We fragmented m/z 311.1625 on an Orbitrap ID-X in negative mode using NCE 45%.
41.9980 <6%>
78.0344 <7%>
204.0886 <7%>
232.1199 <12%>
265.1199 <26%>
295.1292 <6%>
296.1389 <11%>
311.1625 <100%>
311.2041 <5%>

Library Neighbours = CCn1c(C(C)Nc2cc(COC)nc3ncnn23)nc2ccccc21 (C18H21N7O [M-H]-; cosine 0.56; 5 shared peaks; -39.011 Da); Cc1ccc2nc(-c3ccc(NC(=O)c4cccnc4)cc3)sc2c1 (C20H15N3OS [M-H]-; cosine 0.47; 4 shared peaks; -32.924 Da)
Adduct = [M-H]-
Candidate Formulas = C16H20N6O (-0.3 ppm), C12H25FN2O6 (+0.4 ppm), C8H22ClFN10 (-1.2 ppm), C15H24N2O5 (+4.0 ppm); 16 CHNOPSFCl formulas within 5 ppm
Formula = C16H20N6O
Neutral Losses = CH3 (a methyl radical) to 296.1389
Diagnostic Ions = 41.9980 = cyanate
Smiles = CN(C)c1nc(N2CCCC2)ncc1NC(=O)c1cccnc1
